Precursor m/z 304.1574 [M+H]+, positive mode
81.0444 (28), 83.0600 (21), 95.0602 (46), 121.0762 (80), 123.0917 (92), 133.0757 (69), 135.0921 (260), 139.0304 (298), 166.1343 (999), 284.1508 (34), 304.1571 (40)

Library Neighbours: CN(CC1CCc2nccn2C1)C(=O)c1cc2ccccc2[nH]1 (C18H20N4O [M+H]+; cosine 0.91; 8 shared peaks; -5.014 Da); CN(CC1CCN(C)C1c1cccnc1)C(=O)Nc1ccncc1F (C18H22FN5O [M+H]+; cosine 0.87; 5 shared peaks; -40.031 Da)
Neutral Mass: 303.1495
Formula: C15H18FN5O
Fragments: 284.1508 C15H18N5O+, 166.1343 C9H16N3+, 139.0304 C6H4FN2O+, 135.0921 C8H11N2+, 133.0757 C8H9N2+, 123.0917 C7H11N2+, 121.0762 C7H9N2+, 95.0602 C5H7N2+
Smiles: CN(CC1CCc2nccn2C1)C(=O)Nc1ccncc1F
Name: 1-(3-fluoropyridin-4-yl)-3-({5H,6H,7H,8H-imidazo[1,2-a]pyridin-6-yl}methyl)-3-methylurea
Instrument: Bruker timsTOF Pro 2
Collision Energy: 40 eV
Ccs: 172.6
